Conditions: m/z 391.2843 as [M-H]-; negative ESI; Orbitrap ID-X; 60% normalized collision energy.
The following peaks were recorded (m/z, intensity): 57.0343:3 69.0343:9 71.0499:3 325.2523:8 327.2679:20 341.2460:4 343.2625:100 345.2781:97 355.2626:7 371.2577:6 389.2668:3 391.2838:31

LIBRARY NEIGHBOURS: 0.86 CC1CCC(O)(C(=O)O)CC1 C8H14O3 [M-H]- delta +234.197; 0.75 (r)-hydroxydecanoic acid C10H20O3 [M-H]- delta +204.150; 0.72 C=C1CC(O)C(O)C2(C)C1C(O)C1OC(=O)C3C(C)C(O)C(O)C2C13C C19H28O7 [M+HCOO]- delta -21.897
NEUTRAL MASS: 392.2927
FORMULA: C24H40O4
PRECURSOR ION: C24H39O4-
NEUTRAL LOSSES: H4O2 (two waters) to 355.2626, CH2O2 (formic acid (or H2O + CO)) to 345.2781
NAME: Deoxycholic acid
SMILES: OC(=O)CCC(C)C1CCC2C3CCC4CC(O)CCC4(C)C3CC(O)C12C
